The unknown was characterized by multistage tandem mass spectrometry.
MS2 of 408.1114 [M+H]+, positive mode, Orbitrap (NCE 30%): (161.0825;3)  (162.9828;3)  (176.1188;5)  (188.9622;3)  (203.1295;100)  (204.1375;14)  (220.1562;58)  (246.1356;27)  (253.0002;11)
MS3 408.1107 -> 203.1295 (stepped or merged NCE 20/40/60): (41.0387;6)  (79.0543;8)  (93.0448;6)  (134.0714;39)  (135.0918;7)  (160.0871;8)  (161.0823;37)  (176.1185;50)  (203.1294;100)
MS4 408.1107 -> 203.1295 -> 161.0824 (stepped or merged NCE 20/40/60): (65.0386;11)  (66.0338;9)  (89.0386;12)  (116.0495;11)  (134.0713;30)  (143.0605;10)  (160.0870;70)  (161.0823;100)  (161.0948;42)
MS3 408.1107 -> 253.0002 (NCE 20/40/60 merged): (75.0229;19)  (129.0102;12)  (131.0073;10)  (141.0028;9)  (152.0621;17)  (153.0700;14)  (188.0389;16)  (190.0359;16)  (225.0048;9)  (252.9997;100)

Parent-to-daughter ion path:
C17H20Cl2N7O+ -(C6H5Cl2N3O)-> C11H15N4+ -(C3H6)-> C8H9N4+
Formula: C17H19Cl2N7O
Smiles: Cc1nn(C)c2nc(NNC(=O)Nc3cc(Cl)nc(Cl)c3)cc(C(C)C)c12
